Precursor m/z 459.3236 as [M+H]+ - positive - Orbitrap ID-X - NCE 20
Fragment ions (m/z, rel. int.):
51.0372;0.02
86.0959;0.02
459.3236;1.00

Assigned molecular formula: C28H38N6
Deduced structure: C(CCN(C)C)Nc1cc(C)nc2c1ccc1c2ccc2c(NCCCN(C)C)cc(C)nc21
